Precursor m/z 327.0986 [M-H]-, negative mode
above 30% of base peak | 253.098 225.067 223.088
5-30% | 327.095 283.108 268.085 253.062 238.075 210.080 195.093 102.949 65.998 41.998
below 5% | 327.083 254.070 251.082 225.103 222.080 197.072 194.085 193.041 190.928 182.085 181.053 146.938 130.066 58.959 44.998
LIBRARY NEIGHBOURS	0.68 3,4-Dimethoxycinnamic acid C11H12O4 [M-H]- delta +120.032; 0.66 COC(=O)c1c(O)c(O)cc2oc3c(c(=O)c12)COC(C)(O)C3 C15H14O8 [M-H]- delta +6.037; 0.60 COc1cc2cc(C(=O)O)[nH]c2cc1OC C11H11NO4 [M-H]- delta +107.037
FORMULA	C17H16N2O5
CLASS	Diazanaphthalenes / Naphthyridines
SMILES	Oc1nc2cc(OC)c(OC)cc2c2c(C(=O)O)c(C)nc(C)c12
INSTRUMENT	Orbitrap ID-X, MSn scans merged into one pseudo-MS2
COLLISION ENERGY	stepped or merged NCE 15/20/40/60
